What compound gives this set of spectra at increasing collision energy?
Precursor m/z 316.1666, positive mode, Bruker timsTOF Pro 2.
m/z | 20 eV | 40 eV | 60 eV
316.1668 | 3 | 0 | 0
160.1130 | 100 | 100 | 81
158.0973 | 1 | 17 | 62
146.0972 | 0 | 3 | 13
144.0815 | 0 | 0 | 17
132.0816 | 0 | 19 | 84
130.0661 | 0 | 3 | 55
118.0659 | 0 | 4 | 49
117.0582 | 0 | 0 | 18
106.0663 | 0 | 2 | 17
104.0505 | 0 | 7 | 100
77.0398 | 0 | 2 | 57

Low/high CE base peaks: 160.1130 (C11H14N+) / 104.0505 (C7H6N+).
ADDUCT: [M+H]+
FORMULA: C17H21N3O3
SMILES: CN(Cc1nc(C(=O)O)co1)C1CCCN(c2ccccc2)C1
